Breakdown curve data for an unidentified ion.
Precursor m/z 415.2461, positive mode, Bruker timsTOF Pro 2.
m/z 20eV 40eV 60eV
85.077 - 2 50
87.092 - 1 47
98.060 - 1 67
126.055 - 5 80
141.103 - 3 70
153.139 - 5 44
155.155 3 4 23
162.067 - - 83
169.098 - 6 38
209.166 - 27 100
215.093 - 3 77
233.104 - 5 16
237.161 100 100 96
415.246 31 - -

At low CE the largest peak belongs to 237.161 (C13H21N2O2+); by high CE, 209.166 (C12H21N2O+) is largest.
Adduct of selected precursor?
[M+H]+
Annotate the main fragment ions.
237.161 C13H21N2O2+, 233.104 C11H13N4O2+, 215.093 C11H11N4O+, 209.166 C12H21N2O+, 169.098 C8H13N2O2+, 162.067 C8H8N3O+, 155.155 C9H19N2+, 153.139 C9H17N2+
Suggest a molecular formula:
C21H30N6O3
Enter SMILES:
Cn1c(=O)n(C)c2nc(NC(=O)CCC(=O)N3CCN(C4CCCC4)CC3)ccc21
